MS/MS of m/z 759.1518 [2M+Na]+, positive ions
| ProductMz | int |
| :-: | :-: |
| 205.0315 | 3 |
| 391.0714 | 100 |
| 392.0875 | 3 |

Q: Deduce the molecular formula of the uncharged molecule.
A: C17H15F3N2O2S
Q: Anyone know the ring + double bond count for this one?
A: 10
Q: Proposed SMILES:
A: CC1CN(C(=O)c2cccn(CC(F)(F)F)c2=O)c2ccccc2S1
Q: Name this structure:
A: 3-(2-methyl-3,4-dihydro-2H-1,4-benzothiazine-4-carbonyl)-1-(2,2,2-trifluoroethyl)-1,2-dihydropyridin-2-one
Q: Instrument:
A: Bruker timsTOF Pro 2
Q: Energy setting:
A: 60 eV
Q: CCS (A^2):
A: 261.0
